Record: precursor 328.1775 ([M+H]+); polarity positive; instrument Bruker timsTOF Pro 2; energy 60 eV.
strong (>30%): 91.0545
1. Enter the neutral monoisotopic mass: 327.1695
2. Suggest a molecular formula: C17H21N5O2
3. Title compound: 3-ethyl-N-({4-[(1H-imidazol-1-yl)methyl]phenyl}methyl)-4-oxoimidazolidine-1-carboxamide
4. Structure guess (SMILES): CCN1CN(C(=O)NCc2ccc(Cn3ccnc3)cc2)CC1=O
